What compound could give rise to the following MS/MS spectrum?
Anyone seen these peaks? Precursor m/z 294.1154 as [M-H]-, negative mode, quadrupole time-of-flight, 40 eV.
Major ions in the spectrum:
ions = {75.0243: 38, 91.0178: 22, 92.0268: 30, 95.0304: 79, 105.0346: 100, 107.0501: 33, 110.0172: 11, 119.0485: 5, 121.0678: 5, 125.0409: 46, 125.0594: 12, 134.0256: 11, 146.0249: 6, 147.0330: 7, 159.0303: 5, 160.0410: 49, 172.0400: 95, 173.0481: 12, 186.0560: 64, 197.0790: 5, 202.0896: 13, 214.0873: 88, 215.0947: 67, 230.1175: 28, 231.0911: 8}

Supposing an [M-H]- ion, M works out to 294.1154 + 1.0073 = 295.1227 Da.
Accurate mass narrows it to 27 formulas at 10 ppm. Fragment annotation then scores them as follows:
C8H18FN7O2S 0.0 ppm, 99%
C15H18FNO4 +2.3 ppm, 100%
C13H20F3NOS +3.1 ppm, 100%
C9H19FN5O3P +5.8 ppm, 99%
C8H15F2N7O3 +7.6 ppm, 99%
Tied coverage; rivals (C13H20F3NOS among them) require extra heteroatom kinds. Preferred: C15H18FNO4, +2.3 ppm, RDBE 7.
Breaking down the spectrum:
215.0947 C13H13NO2-, loss of C2H4FO2
214.0873 C13H12NO2-, loss of C2H5FO2
186.0560 C11H8NO2-, loss of C4H9FO2
172.0400 C10H6NO2-, loss of C5H11FO2
160.0410 C9H6NO2-, loss of C6H11FO2
125.0409 C7H6FO-, loss of C8H11NO3
105.0346 C7H5O-, loss of C8H12FNO3
95.0304 C6H4F-, loss of C9H13NO4
75.0243 C6H3-, loss of C9H14FNO4
Suggested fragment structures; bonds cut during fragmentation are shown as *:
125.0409 *c1cccc(OC)c1F
105.0346 *c1cccc(OC)c1*
95.0304 *c1cccc(*)c1F
The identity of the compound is COc1cccc(C(=O)NC2(C(=O)O)CCCCC2)c1F, formula C15H18FNO4.
